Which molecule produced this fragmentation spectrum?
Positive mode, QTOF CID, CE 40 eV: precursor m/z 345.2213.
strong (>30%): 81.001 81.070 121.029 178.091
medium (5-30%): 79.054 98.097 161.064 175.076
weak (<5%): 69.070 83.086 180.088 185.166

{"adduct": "[M+H]+", "neutral_mass": "344.2134", "precursor_ion": "C17H33N2O3S+", "fragments": "178.091 C7H16NO2S+, 161.064 C7H13O2S+, 81.070 C6H9+, 81.001 CH5O2S+, 79.054 C6H7+", "formula": "C17H32N2O3S", "rdbe": "3", "groups": "urea", "smiles": "CCC1CCCCC1CNC(=O)NC1CCC(S(C)(=O)=O)CC1", "name": "3-[(2-ethylcyclohexyl)methyl]-1-[(1s,4s)-4-methanesulfonylcyclohexyl]urea"}
